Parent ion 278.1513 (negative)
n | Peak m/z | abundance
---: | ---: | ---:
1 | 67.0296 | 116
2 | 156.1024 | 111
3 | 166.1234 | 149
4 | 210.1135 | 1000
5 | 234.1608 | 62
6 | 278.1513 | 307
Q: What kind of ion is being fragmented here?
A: [M-H]-
Q: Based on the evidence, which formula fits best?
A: C14H21N3O3
Q: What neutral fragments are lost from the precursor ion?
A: CO2 (carbon dioxide) to 234.1608
Q: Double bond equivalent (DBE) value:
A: 6
Q: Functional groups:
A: carboxylic acid, amide, pyrazole
Q: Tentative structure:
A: O=C(O)CC1CCCN(C(=O)CCn2cccn2)CC1
Q: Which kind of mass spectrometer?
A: Bruker timsTOF Pro 2
Q: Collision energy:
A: 20/40/60 eV combined
Q: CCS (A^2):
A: 174.8
